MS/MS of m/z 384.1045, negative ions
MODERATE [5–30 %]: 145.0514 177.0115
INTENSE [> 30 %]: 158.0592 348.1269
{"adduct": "[M+Cl]-", "neutral_mass": "349.1361", "candidate_formulas": "C8H19ClF3N9O (-0.6 ppm), C19H19N5S (-2.9 ppm), C15H21F2NO6 (+4.0 ppm); 31 CHNOPSFCl formulas within 5 ppm", "formula": "C19H19N5S", "fragments": "348.1269 C19H18N5S-, 158.0592 C8H6N4-, 145.0514 C7H5N4-", "rdbe": "13", "instrument": "Orbitrap ID-X, MSn scans merged into one pseudo-MS2", "collision_energy": "merged NCE 15/20/40/60"}
